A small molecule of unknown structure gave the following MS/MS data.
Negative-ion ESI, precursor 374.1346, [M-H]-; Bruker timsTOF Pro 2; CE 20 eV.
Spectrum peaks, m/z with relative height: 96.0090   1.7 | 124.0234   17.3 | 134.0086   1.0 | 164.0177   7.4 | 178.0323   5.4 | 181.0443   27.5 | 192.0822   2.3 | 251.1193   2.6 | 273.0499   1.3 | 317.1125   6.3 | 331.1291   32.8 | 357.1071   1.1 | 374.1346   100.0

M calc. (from [M-H]-): 374.1346 + 1.0073 = 375.1419 Da
Within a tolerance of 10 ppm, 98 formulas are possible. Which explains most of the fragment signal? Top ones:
C12H22N7O5P -0.3 ppm, 100%
C19H22FN3O2S +0.5 ppm, 100%
C14H17N9O4 +4.1 ppm, 100%
Tie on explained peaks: C19H22FN3O2S vs C14H17N9O4. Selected C19H22FN3O2S at +0.5 ppm, RDBE 10.
Fragment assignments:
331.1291 C18H20FN2OS-, loss of isocyanic acid (CHNO)
317.1125 C17H18FN2OS-, loss of C2H3NO
181.0443 C8H9N2OS-, loss of C11H12FNO
178.0323 C9H8NOS-, loss of C10H13FN2O
164.0177 C8H6NOS-, loss of C11H15FN2O
Putative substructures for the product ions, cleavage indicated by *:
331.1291 *CSc1ccccc1NC(=O)CN(c1ccc(F)cc1)C(C)C
317.1125 *Sc1ccccc1NC(=O)CN(c1ccc(F)cc1)C(C)C
181.0443 *Nc1ccccc1SCC(N)=O
178.0323 *CSc1ccccc1NC(=O)C*
Taken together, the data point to CC(C)N(CC(=O)Nc1ccccc1SCC(N)=O)c1ccc(F)cc1 (C19H22FN3O2S).
